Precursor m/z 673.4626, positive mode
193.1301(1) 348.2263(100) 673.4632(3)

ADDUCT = [2M+Na]+
FORMULA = C17H31N3O3
FRAGMENTS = 348.2263 C17H31N3NaO3+
RDBE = 4
INSTRUMENT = Bruker timsTOF Pro 2
COLLISION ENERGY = stepped 20/40/60 eV
CCS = 270.0
